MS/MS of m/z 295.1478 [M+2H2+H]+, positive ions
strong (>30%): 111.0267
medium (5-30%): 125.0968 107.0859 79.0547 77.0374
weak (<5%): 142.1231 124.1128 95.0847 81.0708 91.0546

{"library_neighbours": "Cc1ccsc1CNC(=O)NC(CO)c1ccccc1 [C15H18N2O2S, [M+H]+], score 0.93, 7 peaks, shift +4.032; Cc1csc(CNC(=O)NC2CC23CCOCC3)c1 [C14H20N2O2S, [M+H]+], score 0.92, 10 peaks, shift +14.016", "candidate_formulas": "C13H12F2N6 (+0.3 ppm), C15H18N2O2S (+1.1 ppm), C17H16F2O2 (-9.0 ppm), C12H20Cl2N4 (+9.4 ppm); 38 CHNOPSFCl formulas within 10 ppm", "formula": "C15H18N2O2S", "fragments": "111.0267 C6H7S+; 79.0547 C6H7+; 77.0374 C6H5+", "diagnostic_ions": "77.0374 = phenyl", "rdbe": "8", "smiles": "[nH]1c(C(=O)NCC2(O)CCSCC2)cc2ccccc12", "instrument": "Bruker timsTOF Pro 2", "collision_energy": "40 eV", "ccs": "165.5"}
